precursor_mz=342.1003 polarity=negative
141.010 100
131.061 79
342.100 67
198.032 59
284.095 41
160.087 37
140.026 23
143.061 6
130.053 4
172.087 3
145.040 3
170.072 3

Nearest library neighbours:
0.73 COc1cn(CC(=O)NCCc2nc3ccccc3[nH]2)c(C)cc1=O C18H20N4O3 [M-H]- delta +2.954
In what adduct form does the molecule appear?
[M-H]-
Formula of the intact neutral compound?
C18H18ClN3O2
Assigned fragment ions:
284.095 C16H15ClN3-; 141.010 C7H6ClO-; 131.061 C8H7N2-
Predicted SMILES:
Cc1cc(Cl)ccc1OCC(=O)NCCc1nc2ccccc2[nH]1
Instrument:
Orbitrap ID-X
CE:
merged NCE 20/30/60
